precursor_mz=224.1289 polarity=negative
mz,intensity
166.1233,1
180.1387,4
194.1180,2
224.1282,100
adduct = [M-H]-
formula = C12H19NO3
smiles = OC(=O)C1CC(=O)N(C2CCCCCC2)C1
instrument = Orbitrap ID-X, MSn scans merged into one pseudo-MS2
collision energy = merged NCE 20/40/45/60
